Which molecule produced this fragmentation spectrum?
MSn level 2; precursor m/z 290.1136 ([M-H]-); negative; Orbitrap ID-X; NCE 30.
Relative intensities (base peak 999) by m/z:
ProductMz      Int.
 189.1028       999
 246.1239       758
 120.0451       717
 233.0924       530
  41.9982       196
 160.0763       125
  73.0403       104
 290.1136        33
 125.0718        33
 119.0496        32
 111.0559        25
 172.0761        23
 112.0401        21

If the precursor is [M-H]-, then M = 290.1136 + 1.0073 = 291.1209 Da.
We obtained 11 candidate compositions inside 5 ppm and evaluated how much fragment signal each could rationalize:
C8H18N7O3P 0.0 ppm, 78%
C9H18ClN7O2 -0.6 ppm, 75%
C12H19F2N3OS -2.8 ppm, 77%
C14H17N3O4 -3.5 ppm, 100%
C12H16F3N3O2 +4.9 ppm, 63%
Assigned: C14H17N3O4; ppm error -3.5; rings + double bonds 8.
Given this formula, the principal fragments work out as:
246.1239 C13H16N3O2-, loss of carbon dioxide (CO2)
233.0924 C12H13N2O3-, loss of C2H3NO
189.1028 C11H13N2O-, loss of C3H3NO3
160.0763 C10H10NO-, loss of C4H6N2O3
120.0451 C7H6NO-, loss of C7H10N2O3
73.0403 C2H5N2O-, loss of C12H11NO3
41.9982 CNO-, loss of C13H16N2O3; cyanate
The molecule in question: Danegaptide (C14H17N3O4), SMILES NCC(=O)N1CC(NC(=O)c2ccccc2)CC1C(=O)O.
